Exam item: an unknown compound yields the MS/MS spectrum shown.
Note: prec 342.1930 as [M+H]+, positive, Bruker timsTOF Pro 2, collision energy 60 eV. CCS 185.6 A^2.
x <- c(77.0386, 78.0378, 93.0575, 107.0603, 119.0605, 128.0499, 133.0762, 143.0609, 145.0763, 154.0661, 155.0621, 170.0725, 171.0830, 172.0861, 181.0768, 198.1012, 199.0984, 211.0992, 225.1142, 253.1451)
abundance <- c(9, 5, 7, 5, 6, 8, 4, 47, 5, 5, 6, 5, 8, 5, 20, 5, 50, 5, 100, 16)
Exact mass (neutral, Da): 341.1852. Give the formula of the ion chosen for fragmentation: C18H24N5O2+. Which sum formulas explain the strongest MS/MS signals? 225.1142 C13H13N4+, 199.0984 C11H11N4+, 143.0609 C9H7N2+. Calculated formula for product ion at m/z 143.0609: C9H7N2+. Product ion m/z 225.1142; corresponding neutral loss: C5H11NO2. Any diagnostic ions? 77.0386 = phenyl. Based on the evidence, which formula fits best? C18H23N5O2. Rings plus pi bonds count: 10. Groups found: aniline nitrogen; carbamate; benzene ring; piperidine; pyrimidine. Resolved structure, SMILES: CN(C)C(=O)OC1CCCN(c2cc(Nc3ccccc3)ncn2)C1. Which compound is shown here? 1-[6-(phenylamino)pyrimidin-4-yl]piperidin-3-yl N,N-dimethylcarbamate.
